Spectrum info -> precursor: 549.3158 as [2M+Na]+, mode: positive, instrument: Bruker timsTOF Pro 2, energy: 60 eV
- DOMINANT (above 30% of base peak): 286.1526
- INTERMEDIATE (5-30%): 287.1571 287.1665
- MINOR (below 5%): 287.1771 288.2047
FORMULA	C14H21N3O2
FRAGMENTS	286.1526 C14H21N3NaO2+
RDBE	6
